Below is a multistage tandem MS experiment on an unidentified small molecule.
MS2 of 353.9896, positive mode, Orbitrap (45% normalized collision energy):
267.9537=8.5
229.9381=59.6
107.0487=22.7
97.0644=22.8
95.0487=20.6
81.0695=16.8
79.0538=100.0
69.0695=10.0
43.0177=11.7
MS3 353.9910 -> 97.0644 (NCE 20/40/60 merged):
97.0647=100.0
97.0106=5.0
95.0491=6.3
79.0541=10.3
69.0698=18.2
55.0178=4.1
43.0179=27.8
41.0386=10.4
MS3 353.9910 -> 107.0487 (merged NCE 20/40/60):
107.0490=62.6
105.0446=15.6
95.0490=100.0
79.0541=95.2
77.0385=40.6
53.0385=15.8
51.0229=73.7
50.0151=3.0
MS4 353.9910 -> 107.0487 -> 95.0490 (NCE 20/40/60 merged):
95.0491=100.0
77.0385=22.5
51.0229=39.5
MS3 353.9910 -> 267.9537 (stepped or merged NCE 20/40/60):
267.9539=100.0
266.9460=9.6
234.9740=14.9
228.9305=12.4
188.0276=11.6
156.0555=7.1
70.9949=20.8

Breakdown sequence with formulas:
C13H13BrN3O2S+ -(C7H4BrN3OS)-> C6H9O+
C13H13BrN3O2S+ -(C6H6BrN3OS)-> C7H7O+ -(C)-> C6H7O+
C13H13BrN3O2S+ -(C4H6O2)-> C9H7BrN3S+
- How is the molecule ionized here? [M+H]+
- MolecularFormula: C13H12BrN3O2S
- SMILES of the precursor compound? C12(CC1)CC(CSc1nc3ncc(Br)cc3[nH]1)OC2=O
